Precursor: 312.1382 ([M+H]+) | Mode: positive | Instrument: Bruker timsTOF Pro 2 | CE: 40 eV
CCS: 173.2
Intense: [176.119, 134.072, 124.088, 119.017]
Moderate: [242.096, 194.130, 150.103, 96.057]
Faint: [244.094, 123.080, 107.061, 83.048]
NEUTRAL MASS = 311.1304
PRECURSOR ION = C14H22N3O3S+
FRAGMENTS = 242.096 C10H16N3O2S+, 176.119 C10H14N3+, 134.072 C7H8N3+, 124.088 C6H10N3+, 119.017 C4H7O2S+
FORMULA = C14H21N3O3S
RDBE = 6
SMILES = CC(C)C(=O)Nc1cc(C2CC2)nn1C1CCS(=O)(=O)C1
